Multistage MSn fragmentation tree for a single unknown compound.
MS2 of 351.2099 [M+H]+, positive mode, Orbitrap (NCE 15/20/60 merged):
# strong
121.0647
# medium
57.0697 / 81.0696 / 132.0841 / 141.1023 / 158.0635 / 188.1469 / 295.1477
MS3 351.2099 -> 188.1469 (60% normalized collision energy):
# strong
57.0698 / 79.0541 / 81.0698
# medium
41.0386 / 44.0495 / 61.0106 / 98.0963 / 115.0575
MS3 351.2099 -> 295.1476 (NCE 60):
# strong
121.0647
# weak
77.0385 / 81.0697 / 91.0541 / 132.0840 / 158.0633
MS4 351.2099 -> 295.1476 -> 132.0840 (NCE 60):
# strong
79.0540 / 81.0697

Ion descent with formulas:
C19H31N2O2S+ -(C9H9NO2)-> C10H22NS+
C19H31N2O2S+ -(C4H8)-> C15H23N2O2S+ -(C9H9NO2)-> C6H14NS+
Question: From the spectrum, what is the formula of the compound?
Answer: C19H30N2O2S
Question: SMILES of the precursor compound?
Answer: COc1ccc(CNC(=O)N2CCCCC2CSC(C)(C)C)cc1
